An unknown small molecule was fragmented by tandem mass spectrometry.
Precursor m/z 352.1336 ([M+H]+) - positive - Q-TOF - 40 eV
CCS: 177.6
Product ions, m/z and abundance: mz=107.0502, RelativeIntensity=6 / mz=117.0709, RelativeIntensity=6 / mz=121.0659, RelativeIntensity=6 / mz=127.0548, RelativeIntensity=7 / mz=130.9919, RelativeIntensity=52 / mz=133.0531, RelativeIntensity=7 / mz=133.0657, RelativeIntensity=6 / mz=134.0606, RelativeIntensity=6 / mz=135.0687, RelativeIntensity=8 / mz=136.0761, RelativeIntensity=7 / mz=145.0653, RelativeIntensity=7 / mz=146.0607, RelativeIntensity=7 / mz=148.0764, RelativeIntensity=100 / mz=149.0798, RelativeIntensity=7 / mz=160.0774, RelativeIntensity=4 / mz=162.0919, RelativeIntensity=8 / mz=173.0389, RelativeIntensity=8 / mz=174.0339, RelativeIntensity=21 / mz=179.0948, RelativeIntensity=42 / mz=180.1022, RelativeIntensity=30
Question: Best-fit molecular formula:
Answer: C16H21N3O4S
Question: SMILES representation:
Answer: CC(C)n1cc(S(=O)(=O)N2CCOC(c3cccc(O)c3)C2)cn1
